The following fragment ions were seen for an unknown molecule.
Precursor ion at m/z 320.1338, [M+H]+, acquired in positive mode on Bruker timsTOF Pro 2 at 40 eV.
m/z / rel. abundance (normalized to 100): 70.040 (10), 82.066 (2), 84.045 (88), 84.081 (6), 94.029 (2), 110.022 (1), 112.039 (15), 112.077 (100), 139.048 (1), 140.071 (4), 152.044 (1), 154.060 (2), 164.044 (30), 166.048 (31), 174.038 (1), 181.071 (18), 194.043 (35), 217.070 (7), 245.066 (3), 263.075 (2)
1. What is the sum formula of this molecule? C12H16F3N5O2
2. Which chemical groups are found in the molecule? amide, lactam, trifluoromethyl
3. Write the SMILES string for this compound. CCN1CC(C(=O)NCC(n2cncn2)C(F)(F)F)CC1=O
